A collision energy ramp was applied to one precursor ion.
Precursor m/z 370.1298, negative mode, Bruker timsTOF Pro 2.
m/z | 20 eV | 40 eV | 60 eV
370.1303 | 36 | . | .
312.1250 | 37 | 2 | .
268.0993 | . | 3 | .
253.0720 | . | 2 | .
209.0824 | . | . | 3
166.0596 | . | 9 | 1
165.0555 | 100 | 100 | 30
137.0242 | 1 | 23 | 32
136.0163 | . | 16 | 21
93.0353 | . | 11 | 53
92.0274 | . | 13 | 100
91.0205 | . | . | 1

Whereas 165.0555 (C9H9O3-) is the most intense fragment under gentle conditions, 92.0274 (C6H4O-) prevails under harsh ones.
1. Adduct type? [M-H]-
2. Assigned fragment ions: 312.1250 C18H18NO4-; 165.0555 C9H9O3-; 137.0242 C7H5O3-; 136.0163 C7H4O3-; 93.0353 C6H5O-; 92.0274 C6H4O-
3. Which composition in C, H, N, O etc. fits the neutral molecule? C20H21NO6
4. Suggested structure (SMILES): O=C(COc1ccc(C(=O)OCC)cc1)Nc1ccc2c(c1)OCCCO2
